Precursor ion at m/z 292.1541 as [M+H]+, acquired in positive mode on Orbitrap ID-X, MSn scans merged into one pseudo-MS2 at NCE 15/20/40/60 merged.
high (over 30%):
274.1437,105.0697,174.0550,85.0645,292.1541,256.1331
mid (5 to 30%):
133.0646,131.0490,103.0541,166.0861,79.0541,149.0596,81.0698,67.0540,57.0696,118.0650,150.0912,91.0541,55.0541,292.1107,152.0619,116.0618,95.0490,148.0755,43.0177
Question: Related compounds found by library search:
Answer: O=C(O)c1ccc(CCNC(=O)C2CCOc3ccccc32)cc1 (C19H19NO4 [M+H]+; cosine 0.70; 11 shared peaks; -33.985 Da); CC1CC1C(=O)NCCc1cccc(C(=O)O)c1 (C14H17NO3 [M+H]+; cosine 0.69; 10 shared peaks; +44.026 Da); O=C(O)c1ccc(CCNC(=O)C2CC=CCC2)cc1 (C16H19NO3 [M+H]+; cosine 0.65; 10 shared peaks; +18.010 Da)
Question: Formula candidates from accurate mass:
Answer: C16H21NO4 (-0.8 ppm), C11H22ClN5O2 (+2.1 ppm), C9H21N7O2S (-3.2 ppm), C13H22FNO5 (-4.7 ppm), C9H18F5N5 (-4.9 ppm); 10 CHNOPSFCl formulas within 5 ppm
Question: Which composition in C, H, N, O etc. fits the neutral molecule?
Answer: C16H21NO4
Question: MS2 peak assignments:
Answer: 274.1437 C16H20NO3+, 174.0550 C10H8NO2+, 105.0697 C8H9+
Question: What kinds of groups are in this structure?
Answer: carboxylic acid; amide; benzene ring
Question: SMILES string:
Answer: O=C(CC1CCCCO1)NCCc1cccc(C(=O)O)c1
